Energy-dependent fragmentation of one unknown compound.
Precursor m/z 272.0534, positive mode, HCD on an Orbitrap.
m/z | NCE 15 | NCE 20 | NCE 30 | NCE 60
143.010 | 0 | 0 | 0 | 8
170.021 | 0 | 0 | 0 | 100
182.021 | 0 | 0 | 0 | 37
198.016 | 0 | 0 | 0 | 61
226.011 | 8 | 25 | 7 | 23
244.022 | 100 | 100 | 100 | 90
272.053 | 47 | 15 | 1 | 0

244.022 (C10H5F3NO3+) is most intense at low collision energy but is overtaken by 170.021 (C8H3F3N+) at high collision energy.
Adduct: [M+H]+
Fragments: 244.022 C10H5F3NO3+; 226.011 C10H3F3NO2+; 198.016 C9H3F3NO+; 182.021 C9H3F3N+; 170.021 C8H3F3N+
Formula: C12H8F3NO3
Smiles: CCOC(=O)c1c[nH]c2c(F)c(F)c(F)cc2c1=O
